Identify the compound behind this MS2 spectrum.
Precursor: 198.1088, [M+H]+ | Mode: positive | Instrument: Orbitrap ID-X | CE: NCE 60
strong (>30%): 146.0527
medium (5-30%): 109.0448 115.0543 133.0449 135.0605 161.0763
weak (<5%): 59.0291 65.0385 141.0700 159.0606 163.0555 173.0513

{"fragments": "161.0763 C11H10F+; 146.0527 C10H7F+; 109.0448 C7H6F+; 65.0385 C5H5+", "formula": "C11H13F2N", "name": "Mofegiline", "smiles": "NCC(=CF)CCc1ccc(F)cc1"}
